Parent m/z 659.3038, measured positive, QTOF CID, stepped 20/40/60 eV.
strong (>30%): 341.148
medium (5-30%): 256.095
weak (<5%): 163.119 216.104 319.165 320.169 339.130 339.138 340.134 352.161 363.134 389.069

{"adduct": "[2M+Na]+", "formula": "C17H22N2O4", "smiles": "CN(CCC(=O)O)C(=O)CCCN1C(=O)CCc2ccccc21"}
